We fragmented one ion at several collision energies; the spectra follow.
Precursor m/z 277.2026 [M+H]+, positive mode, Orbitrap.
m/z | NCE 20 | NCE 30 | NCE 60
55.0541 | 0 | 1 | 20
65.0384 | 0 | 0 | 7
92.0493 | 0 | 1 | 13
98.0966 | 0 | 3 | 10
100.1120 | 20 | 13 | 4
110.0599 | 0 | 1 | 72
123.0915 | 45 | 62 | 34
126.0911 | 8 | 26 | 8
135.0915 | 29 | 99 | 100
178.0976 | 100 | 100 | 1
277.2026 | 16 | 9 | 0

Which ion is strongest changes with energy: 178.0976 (C9H12N3O+) at the low end, 135.0915 (C8H11N2+) at the high end.
fragments: 178.0976 C9H12N3O+; 135.0915 C8H11N2+; 126.0911 C7H12NO+; 123.0915 C7H11N2+; 110.0599 C6H8NO+; 100.1120 C6H14N+; 92.0493 C6H6N+; 55.0541 C4H7+
formula: C15H24N4O
smiles: c1(CNC(=O)N2CCCCCC2)cccnc1N(C)C
